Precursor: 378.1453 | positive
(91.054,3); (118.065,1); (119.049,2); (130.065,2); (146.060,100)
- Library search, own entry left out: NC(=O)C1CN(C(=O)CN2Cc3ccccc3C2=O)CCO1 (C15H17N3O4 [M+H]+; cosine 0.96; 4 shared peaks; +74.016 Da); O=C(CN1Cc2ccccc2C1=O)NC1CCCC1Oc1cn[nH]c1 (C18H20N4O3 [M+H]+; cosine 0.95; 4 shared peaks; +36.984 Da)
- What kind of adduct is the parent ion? [M+H]+
- Formula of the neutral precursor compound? C21H19N3O4
- What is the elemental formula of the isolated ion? C21H20N3O4+
- Peak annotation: 146.060 C9H8NO+; 91.054 C7H7+
- Anything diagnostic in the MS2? 91.054 = benzyl/tropylium
- Moieties: carboxylic acid; amide; lactam; benzene ring; indole
- Give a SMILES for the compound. O=C(CN1Cc2ccccc2C1=O)NC(Cc1c[nH]c2ccccc12)C(=O)O
- Instrument: Orbitrap ID-X
- Which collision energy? 60% (normalized)
